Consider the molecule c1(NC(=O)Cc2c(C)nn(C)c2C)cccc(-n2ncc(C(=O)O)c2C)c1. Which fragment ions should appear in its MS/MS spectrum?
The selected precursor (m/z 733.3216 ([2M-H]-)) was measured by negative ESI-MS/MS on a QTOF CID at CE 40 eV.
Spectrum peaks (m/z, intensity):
149.0720 : 3 | 172.0877 : 5 | 322.1673 : 21 | 366.1577 : 100
